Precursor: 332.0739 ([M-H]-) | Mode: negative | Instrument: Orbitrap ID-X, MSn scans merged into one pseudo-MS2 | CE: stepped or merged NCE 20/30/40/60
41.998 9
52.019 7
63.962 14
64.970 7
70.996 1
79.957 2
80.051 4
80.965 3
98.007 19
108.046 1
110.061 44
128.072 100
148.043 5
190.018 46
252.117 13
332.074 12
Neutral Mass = 333.0817
Formula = C12H19N3O4S2
Fragments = 190.018 C6H8NO4S-, 128.072 C6H10NO2-, 110.061 C6H8NO-
Smiles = Cc1csc(C(C)NS(=O)(=O)N2CCCC(C(=O)O)C2)n1
